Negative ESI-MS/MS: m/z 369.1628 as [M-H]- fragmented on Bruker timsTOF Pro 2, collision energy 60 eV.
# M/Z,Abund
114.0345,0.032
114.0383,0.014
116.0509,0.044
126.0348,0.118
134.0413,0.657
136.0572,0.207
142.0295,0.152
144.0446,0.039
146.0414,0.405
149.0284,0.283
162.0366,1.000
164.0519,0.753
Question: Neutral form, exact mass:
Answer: 370.1693
Question: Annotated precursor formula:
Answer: C21H22FN2O3-
Question: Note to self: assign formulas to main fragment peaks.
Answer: 164.0519 C9H7FNO-, 162.0366 C9H5FNO-, 134.0413 C8H5FN-
Question: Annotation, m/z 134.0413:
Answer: C8H5FN-
Question: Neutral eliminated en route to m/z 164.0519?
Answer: C12H15NO2
Question: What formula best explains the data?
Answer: C21H23FN2O3
Question: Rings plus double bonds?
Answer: 11
Question: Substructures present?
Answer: amide; lactam; benzene ring; aryl fluoride
Question: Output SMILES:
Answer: CC(C)OCc1cccc(CNC(=O)C2CC(=O)Nc3cc(F)ccc32)c1
